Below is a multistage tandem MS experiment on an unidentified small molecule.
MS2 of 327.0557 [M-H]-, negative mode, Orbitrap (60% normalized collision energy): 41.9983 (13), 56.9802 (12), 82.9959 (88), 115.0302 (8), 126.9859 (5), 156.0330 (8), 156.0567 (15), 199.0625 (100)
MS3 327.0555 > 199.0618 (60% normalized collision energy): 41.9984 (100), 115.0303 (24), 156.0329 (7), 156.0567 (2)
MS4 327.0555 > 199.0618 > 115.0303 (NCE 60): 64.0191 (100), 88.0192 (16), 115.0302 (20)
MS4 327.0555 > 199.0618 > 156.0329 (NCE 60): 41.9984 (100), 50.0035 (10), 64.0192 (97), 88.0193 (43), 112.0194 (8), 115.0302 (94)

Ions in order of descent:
C15H11N4O3S- -(C5H4O2S)-> C10H7N4O- -(CH3N2)-> C9H4N2O-
FORMULA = C15H12N4O3S
SMILES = Cc1nc(-c2cccc(NC(=O)c3ccc(C(=O)O)s3)c2)n[nH]1
